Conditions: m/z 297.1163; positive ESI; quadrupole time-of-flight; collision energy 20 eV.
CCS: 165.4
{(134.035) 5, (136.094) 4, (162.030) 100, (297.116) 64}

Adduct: [M+H]+
Formula: C13H14F2N4O2
Smiles: O=C(c1ccc2[nH]c(=O)[nH]c2n1)N1CCC(C(F)F)CC1
